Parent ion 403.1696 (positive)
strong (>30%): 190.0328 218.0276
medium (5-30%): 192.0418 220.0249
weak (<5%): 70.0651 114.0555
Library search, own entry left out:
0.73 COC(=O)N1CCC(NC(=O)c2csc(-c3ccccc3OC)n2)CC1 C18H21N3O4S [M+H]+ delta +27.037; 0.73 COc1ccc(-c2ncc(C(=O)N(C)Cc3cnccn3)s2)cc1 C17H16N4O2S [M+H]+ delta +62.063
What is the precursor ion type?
[M+H]+
Which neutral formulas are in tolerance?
C21H26N2O4S (+2.5 ppm), C13H22F4N6O4 (-3.8 ppm), C18H30ClF3O2S (+4.0 ppm), C16H32FO6PS (-4.5 ppm); 133 CHNOPSFCl formulas within 10 ppm
Which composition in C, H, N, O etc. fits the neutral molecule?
C21H26N2O4S
Identify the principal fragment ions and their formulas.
218.0276 C11H8NO2S+; 190.0328 C10H8NOS+
Predicted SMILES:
COc1ccc(-c2ncc(C(=O)N3CCCC3C3COCCC3(C)O)s2)cc1
Assigned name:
3-{1-[2-(4-methoxyphenyl)-1,3-thiazole-5-carbonyl]pyrrolidin-2-yl}-4-methyloxan-4-ol
Instrument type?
Bruker timsTOF Pro 2
Collision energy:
40 eV
Collision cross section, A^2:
199.5
